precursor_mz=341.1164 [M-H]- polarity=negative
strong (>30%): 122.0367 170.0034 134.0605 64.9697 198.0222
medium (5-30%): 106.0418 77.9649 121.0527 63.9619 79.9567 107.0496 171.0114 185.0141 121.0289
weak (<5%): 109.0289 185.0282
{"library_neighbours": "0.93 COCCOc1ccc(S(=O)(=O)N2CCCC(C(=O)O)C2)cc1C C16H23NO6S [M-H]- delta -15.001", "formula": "C15H22N2O5S", "smiles": "COc1ccc(S(=O)(=O)N2CCCN(CC(=O)O)CC2)cc1C", "instrument": "Orbitrap ID-X", "collision_energy": "60% (normalized)"}
